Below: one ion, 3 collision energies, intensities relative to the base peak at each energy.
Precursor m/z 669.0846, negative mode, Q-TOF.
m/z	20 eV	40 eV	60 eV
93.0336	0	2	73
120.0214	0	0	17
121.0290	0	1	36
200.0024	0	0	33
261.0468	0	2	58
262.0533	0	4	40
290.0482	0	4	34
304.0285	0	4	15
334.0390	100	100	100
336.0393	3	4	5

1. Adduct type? [2M-H]-
2. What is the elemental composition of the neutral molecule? C15H13NO6S
3. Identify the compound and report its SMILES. O=C(O)c1cccc(CNS(=O)(=O)c2ccc3c(c2)OCO3)c1
